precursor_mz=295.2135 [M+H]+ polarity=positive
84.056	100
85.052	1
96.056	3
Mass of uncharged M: 294.2056
Possible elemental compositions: C15H26N4O2 (+2.2 ppm), C13H31N2O3P (-3.4 ppm), C10H27ClN8 (+5.1 ppm); 9 CHNOPSFCl formulas within 10 ppm
Neutral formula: C15H26N4O2
Write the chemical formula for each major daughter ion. 96.056 C4H6N3+; 84.056 C3H6N3+
What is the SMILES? CC(OC1CCCCCC1)C(=O)N(C)Cc1ncnn1C
Instrument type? Bruker timsTOF Pro 2
Energy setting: 60 eV
CCS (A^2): 172.8
